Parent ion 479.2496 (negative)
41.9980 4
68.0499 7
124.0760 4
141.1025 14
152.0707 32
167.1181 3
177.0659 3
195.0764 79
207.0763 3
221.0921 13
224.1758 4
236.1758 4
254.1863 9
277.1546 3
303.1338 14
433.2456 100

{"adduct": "[M+HCOO]-", "formula": "C22H34N4O5", "diagnostic_ions": "41.9980 = cyanate", "groups": "ester, amide, methoxy, tertiary amine, piperidine, morpholine", "smiles": "COC(=O)c1c(C)[nH]c(C(=O)N2CCC(CC(=O)NCCN3CCOCC3)CC2)c1C", "instrument": "Orbitrap ID-X", "collision_energy": "merged NCE 15/20/60"}
